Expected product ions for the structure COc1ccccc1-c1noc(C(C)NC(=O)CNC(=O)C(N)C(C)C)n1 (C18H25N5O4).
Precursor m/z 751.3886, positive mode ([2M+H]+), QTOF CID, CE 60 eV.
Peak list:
157.098 100
72.081 44
101.072 42
277.129 30
129.066 29
220.108 28
129.104 19
149.072 12
183.112 3
203.085 3
203.080 3
177.067 3
228.134 2
260.103 2
